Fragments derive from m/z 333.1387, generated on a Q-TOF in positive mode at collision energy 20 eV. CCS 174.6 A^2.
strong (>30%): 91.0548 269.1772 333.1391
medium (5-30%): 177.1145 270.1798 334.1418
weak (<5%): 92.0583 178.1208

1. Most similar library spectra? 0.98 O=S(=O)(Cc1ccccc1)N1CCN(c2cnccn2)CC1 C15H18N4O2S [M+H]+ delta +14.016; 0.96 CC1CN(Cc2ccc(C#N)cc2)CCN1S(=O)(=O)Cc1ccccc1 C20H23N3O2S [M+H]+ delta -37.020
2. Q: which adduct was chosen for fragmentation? [M+H]+
3. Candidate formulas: C10H26Cl2N6S (-0.7 ppm), C16H20N4O2S (+2.2 ppm), C14H22FN2O4P (+3.9 ppm), C9H17FN10OS (+6.8 ppm); 65 CHNOPSFCl formulas within 10 ppm
4. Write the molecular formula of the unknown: C16H20N4O2S
5. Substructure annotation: sulfonamide; benzene ring; piperazine
6. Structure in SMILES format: CC1CN(S(=O)(=O)Cc2ccccc2)CCN1c1cnccn1
